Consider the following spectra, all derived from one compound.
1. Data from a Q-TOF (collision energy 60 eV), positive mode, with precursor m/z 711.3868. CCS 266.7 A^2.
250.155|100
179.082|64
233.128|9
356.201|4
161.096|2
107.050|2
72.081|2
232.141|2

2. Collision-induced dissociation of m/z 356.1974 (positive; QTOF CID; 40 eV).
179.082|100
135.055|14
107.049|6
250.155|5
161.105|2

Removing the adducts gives 355.1898 from 711.3868 as [2M+H]+; 355.1901 from 356.1974 as [M+H]+.
Give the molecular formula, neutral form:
C20H25N3O3
Which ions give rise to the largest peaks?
from the [M+H]+ precursor, 250.155 C13H20N3O2+; 179.082 C9H11N2O2+; 135.055 C7H7N2O+; 107.049 C7H7O+
Proposed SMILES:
CC1Cc2c(C(=O)N3Cc4ccccc4OC(C)(C)C3)n[nH]c2C(C)O1
